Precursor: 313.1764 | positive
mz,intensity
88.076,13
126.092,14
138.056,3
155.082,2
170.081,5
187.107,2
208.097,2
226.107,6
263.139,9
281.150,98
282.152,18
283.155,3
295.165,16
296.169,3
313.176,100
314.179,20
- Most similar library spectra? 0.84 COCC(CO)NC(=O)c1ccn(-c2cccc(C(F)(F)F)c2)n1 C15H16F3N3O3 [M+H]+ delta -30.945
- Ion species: [M+H]+
- Which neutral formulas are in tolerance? C15H24N2O5 (+1.9 ppm), C16H25FN2OS (+6.3 ppm), C15H27ClF2O2 (+7.6 ppm); 28 CHNOPSFCl formulas within 10 ppm
- Deduce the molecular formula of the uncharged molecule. C15H24N2O5
- Looking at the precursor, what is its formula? C15H25N2O5+
- Annotated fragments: 295.165 C15H23N2O4+, 281.150 C14H21N2O4+, 263.139 C14H19N2O3+, 126.092 C7H12NO+, 88.076 C4H10NO+
- What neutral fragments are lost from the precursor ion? H2O (water) to 295.165; CH4O (methanol) to 281.150
- Write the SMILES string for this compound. COCCN1CC(C(=O)NC2CCC(C(=O)O)CC2)CC1=O
- Instrument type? Bruker timsTOF Pro 2
- Energy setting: 20 eV
- CCS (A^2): 179.1
